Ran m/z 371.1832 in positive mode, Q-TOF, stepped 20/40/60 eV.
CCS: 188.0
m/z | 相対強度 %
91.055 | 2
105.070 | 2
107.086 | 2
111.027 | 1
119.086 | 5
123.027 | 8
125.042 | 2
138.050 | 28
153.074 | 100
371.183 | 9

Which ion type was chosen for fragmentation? [M+H]+. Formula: C18H30N2O2S2. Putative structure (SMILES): CC(C)(C)c1ccc(CN2CCC(N3CCS(=O)(=O)CC3)CC2)s1.
